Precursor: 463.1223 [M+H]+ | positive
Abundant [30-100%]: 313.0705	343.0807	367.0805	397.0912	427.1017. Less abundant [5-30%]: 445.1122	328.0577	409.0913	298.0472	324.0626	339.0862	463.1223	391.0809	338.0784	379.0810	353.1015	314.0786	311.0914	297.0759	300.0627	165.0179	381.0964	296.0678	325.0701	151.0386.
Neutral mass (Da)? 462.1162. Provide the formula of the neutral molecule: C22H22O11. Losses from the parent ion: H4O2 (two waters) to 427.1017. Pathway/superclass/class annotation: Shikimates and Phenylpropanoids / Flavonoids / Flavones. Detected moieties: phenol, alcohol, methoxy, benzene ring. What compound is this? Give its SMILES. COc1cc(-c2cc(=O)c3c(O)c(C4OC(CO)C(O)C(O)C4O)c(O)cc3o2)ccc1O. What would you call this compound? Isoscoparin. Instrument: Orbitrap ID-X. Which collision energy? merged NCE 20/30/60.
